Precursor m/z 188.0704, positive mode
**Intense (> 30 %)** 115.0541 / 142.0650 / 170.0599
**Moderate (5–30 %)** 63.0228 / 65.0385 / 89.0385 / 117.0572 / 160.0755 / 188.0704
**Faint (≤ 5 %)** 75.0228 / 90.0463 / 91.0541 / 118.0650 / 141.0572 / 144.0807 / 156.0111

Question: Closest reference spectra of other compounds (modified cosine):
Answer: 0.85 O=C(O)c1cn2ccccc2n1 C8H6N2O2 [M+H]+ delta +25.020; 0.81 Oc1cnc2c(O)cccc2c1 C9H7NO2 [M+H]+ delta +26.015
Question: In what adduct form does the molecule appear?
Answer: [M+H]+
Question: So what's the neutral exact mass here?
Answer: 187.0633
Question: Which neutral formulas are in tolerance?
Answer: C11H9NO2 (-1.1 ppm), C6H10ClN5 (+3.5 ppm)
Question: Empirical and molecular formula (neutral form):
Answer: C11H9NO2
Question: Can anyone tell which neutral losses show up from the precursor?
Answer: H2O (water) to 170.0599; CO (carbon monoxide) to 160.0755; CH2O2 (formic acid (or H2O + CO)) to 142.0650
Question: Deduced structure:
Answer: Cc1c(C(=O)O)cnc2ccccc12
Question: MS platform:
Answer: Orbitrap ID-X, MSn scans merged into one pseudo-MS2
Question: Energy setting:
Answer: NCE 20/40/45/60 merged
